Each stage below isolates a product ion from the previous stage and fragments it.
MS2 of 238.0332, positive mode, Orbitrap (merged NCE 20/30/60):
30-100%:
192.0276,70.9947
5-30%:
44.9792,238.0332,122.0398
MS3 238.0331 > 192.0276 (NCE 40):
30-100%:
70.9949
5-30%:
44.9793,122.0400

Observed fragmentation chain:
C11H9FNO2S+ -(CH2O2)-> C10H7FNS+
What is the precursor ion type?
[M+H]+
Q: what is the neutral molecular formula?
C11H8FNO2S
Tentative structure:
O=C(O)Cc1csc(-c2ccccc2F)n1
